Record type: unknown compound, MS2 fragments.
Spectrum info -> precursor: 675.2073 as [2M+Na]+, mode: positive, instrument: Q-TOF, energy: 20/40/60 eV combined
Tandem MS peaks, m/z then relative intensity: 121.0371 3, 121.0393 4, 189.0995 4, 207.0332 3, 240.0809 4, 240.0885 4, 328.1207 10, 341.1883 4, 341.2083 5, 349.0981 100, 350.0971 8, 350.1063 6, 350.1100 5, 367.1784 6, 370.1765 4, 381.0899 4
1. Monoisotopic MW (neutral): 326.1089
2. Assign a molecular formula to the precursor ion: C36H36N4NaO4S2+
3. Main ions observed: 349.0981 C18H18N2NaO2S+, 121.0393 C6H5N2O+, 121.0371 C4H6N2NaO+
4. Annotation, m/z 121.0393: C6H5N2O+
5. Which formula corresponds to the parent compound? C18H18N2O2S
6. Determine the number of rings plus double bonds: 11
7. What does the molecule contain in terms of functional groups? amide, lactam, thioether, benzene ring, piperazine
8. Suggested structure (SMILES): c1ccccc1SC(C(=O)N1CCNC(=O)C1)c1ccccc1
